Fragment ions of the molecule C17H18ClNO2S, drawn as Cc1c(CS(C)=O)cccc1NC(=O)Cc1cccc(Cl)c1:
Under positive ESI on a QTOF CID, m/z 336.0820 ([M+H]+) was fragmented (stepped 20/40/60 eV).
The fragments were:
[{77.0386, 7%}[C6H5+] {89.0384, 3%}[C7H5+] {91.0542, 4%}[C7H7+] {93.0573, 5%} {93.0699, 4%}[C7H9+] {94.0649, 4%} {103.0544, 15%}[C8H7+] {118.0657, 5%}[C8H8N+] {119.0726, 4%}[C8H9N+] {120.0811, 100%}[C8H10N+] {125.0156, 45%}[C7H6Cl+] {254.0732, 2%}[C16H13ClN+] {272.0841, 95%}[C16H15ClNO+]]
CCS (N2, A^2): 175.5
